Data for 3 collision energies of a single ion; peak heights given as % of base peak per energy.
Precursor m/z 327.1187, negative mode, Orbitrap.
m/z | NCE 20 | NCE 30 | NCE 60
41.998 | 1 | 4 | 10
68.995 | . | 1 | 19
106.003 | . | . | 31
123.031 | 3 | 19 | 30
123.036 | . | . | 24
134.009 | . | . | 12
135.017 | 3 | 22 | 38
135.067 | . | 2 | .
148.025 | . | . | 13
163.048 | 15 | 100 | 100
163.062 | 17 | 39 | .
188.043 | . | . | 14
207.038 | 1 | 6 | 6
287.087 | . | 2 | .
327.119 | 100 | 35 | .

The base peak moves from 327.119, C13H14F3N6O-, at the lowest energy to 163.048, C6H6F3N2-, at the highest.
1. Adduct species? [M-H]-
2. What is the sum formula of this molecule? C13H15F3N6O
3. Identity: N-(4-cyclopropyl-5-methyl-4H-1,2,4-triazol-3-yl)-1-ethyl-3-(trifluoromethyl)-1H-pyrazole-4-carboxamide
4. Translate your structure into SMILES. n1nc(NC(=O)c2cn(CC)nc2C(F)(F)F)n(C2CC2)c1C
